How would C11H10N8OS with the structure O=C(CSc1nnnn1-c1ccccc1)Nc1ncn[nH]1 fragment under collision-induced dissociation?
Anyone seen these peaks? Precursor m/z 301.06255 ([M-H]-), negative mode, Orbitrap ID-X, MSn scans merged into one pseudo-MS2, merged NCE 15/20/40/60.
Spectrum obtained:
strong (>30%): 107.02380 117.04574 184.06272
medium (5-30%): 41.01435 41.99837 [CNO-] 66.00972 [C2N3-] 108.03163 109.01551 [C3HN4O-] 227.07967 258.04519
weak (<5%): 40.00653 72.97528 [C2HOS-] 155.00309 [C4H3N4OS-] 301.06244 [C11H9N8OS-]
